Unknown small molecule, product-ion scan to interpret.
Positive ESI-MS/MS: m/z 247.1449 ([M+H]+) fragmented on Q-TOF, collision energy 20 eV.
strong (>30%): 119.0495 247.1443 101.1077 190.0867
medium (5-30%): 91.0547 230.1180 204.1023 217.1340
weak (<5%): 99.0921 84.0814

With [M+H]+ as the ion type, we get M = 247.1449 - 1.0073 = 246.1376.
Tolerance 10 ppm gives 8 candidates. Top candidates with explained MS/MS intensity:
C7H18N8S +0.4 ppm, 39%
C11H19FN2O3 -1.4 ppm, 34%
C14H18N2O2 +3.2 ppm, 99%
C9H19ClN6 +6.7 ppm, 73%
C7H15FN8O +9.5 ppm, 78%
C14H18N2O2 was retained as the molecular formula: +3.2 ppm, RDBE 7, best fragment agreement.
The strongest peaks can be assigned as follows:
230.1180 C14H16NO2+, loss of ammonia (H3N)
217.1340 C13H17N2O+, loss of formaldehyde (CH2O)
204.1023 C12H14NO2+, loss of C2H5N
190.0867 C11H12NO2+, loss of C3H7N
119.0495 C8H7O+, loss of C6H12N2O
101.1077 C5H13N2+, loss of C9H6O2
91.0547 C7H7+, loss of C7H12N2O2; benzyl/tropylium
Spectrum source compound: CC1CNCCN1C(=O)C1COc2ccccc21, C14H18N2O2.
